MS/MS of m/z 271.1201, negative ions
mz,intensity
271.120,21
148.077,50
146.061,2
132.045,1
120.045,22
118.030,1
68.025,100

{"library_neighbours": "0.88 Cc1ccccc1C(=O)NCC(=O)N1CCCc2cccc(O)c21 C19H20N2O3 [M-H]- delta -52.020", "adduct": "[M-H]-", "formula": "C14H16N4O2", "precursor_ion": "C14H15N4O2-", "fragments": "148.077 C9H10NO-, 120.045 C7H6NO-, 68.025 C2H2N3-", "smiles": "CC(C(=O)N1CCCc2cccc(O)c21)n1cncn1", "instrument": "Orbitrap ID-X, MSn scans merged into one pseudo-MS2", "collision_energy": "stepped or merged NCE 15/20/40/60"}
